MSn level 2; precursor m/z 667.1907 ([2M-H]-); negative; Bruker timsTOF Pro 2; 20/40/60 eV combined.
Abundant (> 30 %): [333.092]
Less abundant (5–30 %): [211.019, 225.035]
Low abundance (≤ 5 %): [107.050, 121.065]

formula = C16H18N2O4S
smiles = COc1cccc(CC(=O)NCc2cccc(S(N)(=O)=O)c2)c1
